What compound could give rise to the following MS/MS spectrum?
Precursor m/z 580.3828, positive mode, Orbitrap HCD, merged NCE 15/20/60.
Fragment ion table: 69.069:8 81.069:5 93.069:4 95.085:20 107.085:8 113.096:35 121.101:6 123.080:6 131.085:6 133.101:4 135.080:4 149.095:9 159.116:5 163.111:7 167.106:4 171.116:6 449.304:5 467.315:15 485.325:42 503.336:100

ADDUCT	[M+NH4]+
FORMULA	C32H50O8
CLASS	Steroids and steroid derivatives / Cucurbitacins
SMILES	CC(=O)OC(C)(C)CCC(=O)C(C)(O)C1C(O)CC2(C)C3CC=C4C(CC(O)C(O)C4(C)C)C3(C)C(=O)CC12C
NAME	Cucurbitacin IIa
REPORTED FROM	Hemsleya pengxianensis, Hemsleya graciliflora, Hemsleya chinensis
